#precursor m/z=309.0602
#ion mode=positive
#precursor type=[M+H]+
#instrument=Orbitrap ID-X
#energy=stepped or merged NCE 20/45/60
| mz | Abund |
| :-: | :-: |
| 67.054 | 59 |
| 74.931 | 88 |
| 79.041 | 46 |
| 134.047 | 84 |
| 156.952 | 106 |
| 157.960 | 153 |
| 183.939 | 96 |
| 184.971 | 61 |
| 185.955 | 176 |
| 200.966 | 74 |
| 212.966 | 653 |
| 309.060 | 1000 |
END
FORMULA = C14H17BrN2O
SMILES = O=C(NCCC1=CCCCC1)c1cncc(Br)c1
